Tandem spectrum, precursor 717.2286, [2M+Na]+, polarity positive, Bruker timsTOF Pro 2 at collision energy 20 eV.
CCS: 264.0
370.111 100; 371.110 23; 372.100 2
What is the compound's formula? C18H21NO4S. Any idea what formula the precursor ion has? C36H42N2NaO8S2+.
